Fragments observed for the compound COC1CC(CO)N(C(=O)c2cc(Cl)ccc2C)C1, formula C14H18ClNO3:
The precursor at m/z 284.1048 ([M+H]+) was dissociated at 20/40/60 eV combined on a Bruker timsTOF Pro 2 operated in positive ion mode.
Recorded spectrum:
m/e	82.065	89.039	90.046	99.000	114.091	125.016	153.010	266.095	284.105
int	3	13	5	9	21	85	100	8	19
ion	C5H8N+	C7H5+	C7H6+	-	C6H12NO+	C7H6Cl+	C8H6ClO+	C14H17ClNO2+	C14H19ClNO3+
